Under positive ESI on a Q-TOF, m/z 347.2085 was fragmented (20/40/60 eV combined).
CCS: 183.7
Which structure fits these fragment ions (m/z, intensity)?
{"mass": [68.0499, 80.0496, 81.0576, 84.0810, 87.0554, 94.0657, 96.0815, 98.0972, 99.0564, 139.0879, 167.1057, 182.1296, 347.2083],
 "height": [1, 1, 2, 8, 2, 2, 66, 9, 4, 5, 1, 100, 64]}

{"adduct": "[M+H]+", "precursor_ion": "C18H27N4O3+", "diagnostic_ions": "84.0810 = tetrahydropyridinium (piperidine type)", "formula": "C18H26N4O3", "smiles": "COc1ccccc1NC(=O)CCN1CCCC(N2CCNC2=O)C1"}
